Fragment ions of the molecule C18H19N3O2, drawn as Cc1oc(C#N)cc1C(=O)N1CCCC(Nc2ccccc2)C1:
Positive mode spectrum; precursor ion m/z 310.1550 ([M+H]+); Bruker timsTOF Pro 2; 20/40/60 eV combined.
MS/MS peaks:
84.0809 (rel. 7) C5H10N+, 134.0242 (rel. 100) C7H4NO2+, 217.0976 (rel. 52) C12H13N2O2+, 310.1556 (rel. 8) C18H20N3O2+
